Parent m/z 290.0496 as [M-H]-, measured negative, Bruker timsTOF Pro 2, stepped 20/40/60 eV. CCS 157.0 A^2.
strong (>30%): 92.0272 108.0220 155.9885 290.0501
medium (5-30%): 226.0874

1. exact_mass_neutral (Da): 291.0565
2. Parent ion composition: C14H12NO4S-
3. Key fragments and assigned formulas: 155.9885 C6H4O3S-; 92.0272 C6H4O-
4. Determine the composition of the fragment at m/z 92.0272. C6H4O-
5. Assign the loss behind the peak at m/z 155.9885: C8H8NO
6. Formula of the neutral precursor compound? C14H13NO4S
7. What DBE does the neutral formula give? 9
8. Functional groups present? amide; sulfone; phenol; benzene ring
9. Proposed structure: NC(=O)c1cccc(CS(=O)(=O)c2ccc(O)cc2)c1
10. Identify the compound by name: 3-[(4-hydroxybenzenesulfonyl)methyl]benzamide
